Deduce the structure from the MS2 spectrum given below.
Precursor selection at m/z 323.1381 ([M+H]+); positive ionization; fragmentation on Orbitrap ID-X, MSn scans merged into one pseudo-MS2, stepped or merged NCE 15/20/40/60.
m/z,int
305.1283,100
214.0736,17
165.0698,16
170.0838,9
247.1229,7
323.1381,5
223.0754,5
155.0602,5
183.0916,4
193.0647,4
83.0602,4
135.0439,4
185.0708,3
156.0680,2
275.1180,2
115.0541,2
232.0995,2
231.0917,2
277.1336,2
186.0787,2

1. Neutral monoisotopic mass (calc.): 322.1317
2. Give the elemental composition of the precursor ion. C19H19N2O3+
3. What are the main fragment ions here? 305.1283 C19H17N2O2+, 247.1229 C17H15N2+, 223.0754 C15H11O2+, 214.0736 C12H10N2O2+, 183.0916 C12H11N2+, 170.0838 C11H10N2+, 165.0698 C13H9+, 155.0602 C10H7N2+
4. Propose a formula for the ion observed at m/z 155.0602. C10H7N2+
5. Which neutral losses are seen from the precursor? H2O (water) to 305.1283
6. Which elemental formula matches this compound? C19H18N2O3
7. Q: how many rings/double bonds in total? 12
8. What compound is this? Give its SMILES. Cn1ccnc1CC(O)(c1ccccc1)c1ccc2c(c1)OCO2
